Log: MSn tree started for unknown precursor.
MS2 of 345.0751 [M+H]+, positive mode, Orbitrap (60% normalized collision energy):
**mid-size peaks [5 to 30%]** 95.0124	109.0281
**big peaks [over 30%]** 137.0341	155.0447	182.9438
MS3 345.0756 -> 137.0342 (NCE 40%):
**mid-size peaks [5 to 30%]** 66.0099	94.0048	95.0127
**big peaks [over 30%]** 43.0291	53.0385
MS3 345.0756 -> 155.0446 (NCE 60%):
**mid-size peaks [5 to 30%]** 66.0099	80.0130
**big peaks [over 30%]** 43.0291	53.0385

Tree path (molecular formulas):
C16H14ClN4O3+ -(C10H9ClN2O)-> C6H5N2O2+
formula: C16H13ClN4O3
smiles: c1cc(=O)n(C)nc1C(=O)NCc1cc(-c2ccc(Cl)cc2)on1
